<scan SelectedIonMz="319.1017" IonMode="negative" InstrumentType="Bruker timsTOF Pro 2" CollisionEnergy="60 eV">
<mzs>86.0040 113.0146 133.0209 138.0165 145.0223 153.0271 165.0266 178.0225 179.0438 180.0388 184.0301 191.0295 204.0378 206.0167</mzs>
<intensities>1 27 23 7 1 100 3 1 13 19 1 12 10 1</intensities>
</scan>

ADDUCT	[M-H]-
NEUTRAL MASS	320.1085
CANDIDATE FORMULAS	C16H18FN2O2P (-0.1 ppm), C17H18ClFN2O (-0.6 ppm), C15H14F2N4O2 (+1.5 ppm), C13H24Cl2F2O2 (-9.9 ppm); 64 CHNOPSFCl formulas within 10 ppm
FORMULA	C15H14F2N4O2
FRAGMENTS	204.0378 C10H4F2N3-; 180.0388 C8H4F2N3-; 179.0438 C9H5F2N2-
SMILES	CC(C)N1C(=O)CC(Nc2ncnc3cc(F)c(F)cc23)C1=O
NAME	3-[(6,7-difluoroquinazolin-4-yl)amino]-1-(propan-2-yl)pyrrolidine-2,5-dione
